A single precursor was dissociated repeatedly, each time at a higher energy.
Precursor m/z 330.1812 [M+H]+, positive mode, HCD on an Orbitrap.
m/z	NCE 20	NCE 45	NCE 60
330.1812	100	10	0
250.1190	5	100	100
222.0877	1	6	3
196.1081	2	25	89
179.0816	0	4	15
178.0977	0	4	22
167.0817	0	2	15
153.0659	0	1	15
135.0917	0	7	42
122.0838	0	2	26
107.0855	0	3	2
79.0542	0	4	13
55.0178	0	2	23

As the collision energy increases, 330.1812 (C18H24N3O3+) gives way to 250.1190 (C12H16N3O3+) as the dominant ion.
Molecular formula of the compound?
C18H23N3O3
Give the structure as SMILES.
Cn1cncc1C1CN(C(=O)C2CC3C=CC2CC3)CC1C(=O)O
